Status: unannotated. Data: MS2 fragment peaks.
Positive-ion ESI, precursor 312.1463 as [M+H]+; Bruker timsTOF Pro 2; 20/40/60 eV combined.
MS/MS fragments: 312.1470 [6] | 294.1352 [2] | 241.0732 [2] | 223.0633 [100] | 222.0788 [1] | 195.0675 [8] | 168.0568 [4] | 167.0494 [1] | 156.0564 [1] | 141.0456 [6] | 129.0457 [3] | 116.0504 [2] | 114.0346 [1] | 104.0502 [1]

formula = C16H17N5O2
smiles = CC(CCO)NC(=O)c1cnn2c(-c3cccnc3)ccnc12
